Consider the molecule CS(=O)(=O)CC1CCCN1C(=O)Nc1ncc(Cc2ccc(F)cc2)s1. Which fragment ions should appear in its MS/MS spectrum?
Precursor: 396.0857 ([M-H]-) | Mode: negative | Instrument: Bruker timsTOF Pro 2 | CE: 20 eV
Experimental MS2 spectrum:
mz, Abund
78.9850, 0.061
97.9937, 0.024
188.0381, 0.098
207.0402, 1.000
316.0923, 0.022
396.0854, 0.461
CCS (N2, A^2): 208.0
